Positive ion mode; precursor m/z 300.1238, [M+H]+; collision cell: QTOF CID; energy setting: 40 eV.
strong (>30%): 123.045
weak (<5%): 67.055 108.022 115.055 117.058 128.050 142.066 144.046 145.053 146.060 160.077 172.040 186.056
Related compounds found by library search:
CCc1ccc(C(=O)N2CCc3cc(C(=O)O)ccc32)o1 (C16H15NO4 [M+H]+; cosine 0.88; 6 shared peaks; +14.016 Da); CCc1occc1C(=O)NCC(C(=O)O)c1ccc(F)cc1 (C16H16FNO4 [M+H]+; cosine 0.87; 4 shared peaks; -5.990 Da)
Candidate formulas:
C17H17NO4 (+2.6 ppm), C11H19F2NO6 (-5.1 ppm), C7H16ClF2N9 (-6.7 ppm); 33 CHNOPSFCl formulas within 10 ppm
Which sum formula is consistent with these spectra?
C17H17NO4
Determine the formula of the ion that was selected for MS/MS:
C17H18NO4+
Fragmentation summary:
123.045 C7H7O2+
Identify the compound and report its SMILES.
O=C(OC)c1ccc2c(c1)CCN2C(=O)c1ccc(CC)o1
